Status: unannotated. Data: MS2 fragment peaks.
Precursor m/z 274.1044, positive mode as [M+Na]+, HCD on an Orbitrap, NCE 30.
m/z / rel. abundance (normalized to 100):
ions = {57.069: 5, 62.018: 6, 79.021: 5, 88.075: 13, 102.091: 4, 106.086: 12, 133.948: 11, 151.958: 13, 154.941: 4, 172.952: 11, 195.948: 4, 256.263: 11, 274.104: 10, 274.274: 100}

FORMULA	C13H17NO4
SMILES	O=C(O)C1(C)CCN(C(=O)c2oc(C)cc2C)C1
